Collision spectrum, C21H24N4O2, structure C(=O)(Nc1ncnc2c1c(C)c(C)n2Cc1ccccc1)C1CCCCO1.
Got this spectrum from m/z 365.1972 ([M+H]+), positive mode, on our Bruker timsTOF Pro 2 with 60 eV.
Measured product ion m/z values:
    Peak m/z    rel. int.
=========================
     67.0548         0.04
     85.0653         0.13
     91.0547         1.00
    120.0563         0.05
    134.0718         0.05
    147.0672         0.34
    161.0826         0.63
    162.0902         0.79
    221.0952         0.04
    236.1189         0.05
    253.1451         0.25
    279.1244         0.04
CCS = 191.5
